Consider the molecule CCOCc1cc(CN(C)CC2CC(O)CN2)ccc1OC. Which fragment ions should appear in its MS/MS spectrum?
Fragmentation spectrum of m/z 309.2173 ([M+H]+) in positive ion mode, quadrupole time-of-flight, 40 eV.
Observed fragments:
Large, >30%:
105.0700	135.0807
Medium, 5-30%:
79.0543	179.1068
Small, <5%:
77.0385	91.0546	103.0540	107.0853
CCS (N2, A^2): 175.3
